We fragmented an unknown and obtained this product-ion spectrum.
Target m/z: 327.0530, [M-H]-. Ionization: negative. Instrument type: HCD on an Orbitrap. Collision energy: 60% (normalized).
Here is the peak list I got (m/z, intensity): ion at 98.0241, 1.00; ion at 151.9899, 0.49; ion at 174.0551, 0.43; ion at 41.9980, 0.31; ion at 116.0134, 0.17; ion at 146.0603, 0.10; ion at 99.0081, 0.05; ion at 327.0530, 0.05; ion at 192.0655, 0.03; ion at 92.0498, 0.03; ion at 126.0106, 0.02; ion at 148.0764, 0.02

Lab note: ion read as [M-H]-, so M = 327.0530 + 1.0073 = 328.0603 Da.
5 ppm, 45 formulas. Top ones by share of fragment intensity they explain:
C11H13F4N2O3P +0.9 ppm, 100%
C16H13N2O4P -3.1 ppm, 100%
C17H13ClN2O3 -3.6 ppm, 100%
C10H12N6O5S +3.9 ppm, 100%
Both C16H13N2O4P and C17H13ClN2O3 rationalize the MS/MS pattern to the same extent, and the correct formula is C17H13ClN2O3 (-3.6 ppm, RDBE 12).
Fragment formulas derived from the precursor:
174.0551 C10H8NO2-, loss of C7H4ClNO
151.9899 C7H3ClNO-, loss of C10H9NO2
146.0603 C9H8NO-, loss of C8H4ClNO2
116.0134 C7H2NO-, loss of C10H10ClNO2
98.0241 C4H4NO2-, loss of C13H8ClNO
92.0498 C6H6N-, loss of C11H6ClNO3
41.9980 CNO-, loss of C16H12ClNO2; cyanate
Fragment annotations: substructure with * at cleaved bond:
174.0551 *c1ccc(N2C(=O)CCC2=O)cc1
151.9899 *C(=O)Nc1ccc(Cl)cc1
98.0241 *N1C(=O)CCC1=O
92.0498 *Nc1ccc(*)cc1
Assigned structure O=C(Nc1ccc(Cl)cc1)c1ccc(N2C(=O)CCC2=O)cc1; molecular formula C17H13ClN2O3.
